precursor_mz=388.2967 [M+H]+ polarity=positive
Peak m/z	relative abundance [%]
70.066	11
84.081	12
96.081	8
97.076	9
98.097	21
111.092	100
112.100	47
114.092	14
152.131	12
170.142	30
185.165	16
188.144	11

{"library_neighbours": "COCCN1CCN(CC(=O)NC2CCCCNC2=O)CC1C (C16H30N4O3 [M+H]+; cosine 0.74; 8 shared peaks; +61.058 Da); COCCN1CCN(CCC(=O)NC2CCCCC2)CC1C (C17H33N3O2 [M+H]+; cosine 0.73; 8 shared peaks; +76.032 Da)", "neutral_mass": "387.2886", "formula": "C23H37N3O2", "fragments": "185.165 C10H21N2O+; 170.142 C9H18N2O+; 112.100 C6H12N2+; 111.092 C6H11N2+; 98.097 C6H12N+", "diagnostic_ions": "84.081 = tetrahydropyridinium (piperidine type)", "groups": "amide; alcohol; tertiary amine; benzene ring; piperidine; piperazine", "smiles": "CC1CN(CC(=O)N2CCC(Cc3ccccc3)CC2)CCN1CC(C)(C)O", "instrument": "Bruker timsTOF Pro 2", "collision_energy": "60 eV", "ccs": "203.9"}
